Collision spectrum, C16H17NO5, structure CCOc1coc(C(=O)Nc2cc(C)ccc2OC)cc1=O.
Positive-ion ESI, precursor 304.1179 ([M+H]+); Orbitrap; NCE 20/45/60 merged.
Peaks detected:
Large: 304.118 [C16H18NO5+]; 113.023 [C5H5O3+] | Medium: 137.083 [C8H11NO+]; 276.087 [C14H14NO5+]; 122.060 [C7H8NO+]; 258.076 [C14H12NO4+]; 139.003 [C6H3O4+] | Small: 244.061 [C13H10NO4+]; 176.071; 216.066 [C12H10NO3+]; 55.018; 67.018 [C4H3O+]; 95.013 [C5H3O2+]; 148.076 [C9H10NO+]; 286.107 [C16H16NO4+]
